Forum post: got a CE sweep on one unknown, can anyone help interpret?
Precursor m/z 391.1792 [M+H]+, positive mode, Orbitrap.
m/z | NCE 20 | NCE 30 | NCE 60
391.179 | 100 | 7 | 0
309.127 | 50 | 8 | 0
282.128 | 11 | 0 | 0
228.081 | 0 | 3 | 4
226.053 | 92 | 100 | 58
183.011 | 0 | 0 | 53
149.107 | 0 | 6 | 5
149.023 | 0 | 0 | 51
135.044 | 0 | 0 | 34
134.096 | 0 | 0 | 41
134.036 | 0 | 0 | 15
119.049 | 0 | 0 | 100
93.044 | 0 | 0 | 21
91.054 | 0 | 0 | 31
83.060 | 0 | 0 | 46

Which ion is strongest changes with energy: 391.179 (C19H27N4O3S+) at the low end, 119.049 (C8H7O+) at the high end.
Elemental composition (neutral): C19H26N4O3S. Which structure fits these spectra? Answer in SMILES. CCNS(=O)(=O)c1ccc(C)c(C(=O)N2CCCCC2c2ccnn2C)c1.
